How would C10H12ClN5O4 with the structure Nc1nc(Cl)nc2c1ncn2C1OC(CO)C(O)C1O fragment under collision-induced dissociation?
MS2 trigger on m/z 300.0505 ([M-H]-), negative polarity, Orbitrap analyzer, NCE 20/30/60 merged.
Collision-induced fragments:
66.009 (18) | 132.031 (81) | 168.008 (59) | 264.073 (21) | 300.050 (100)
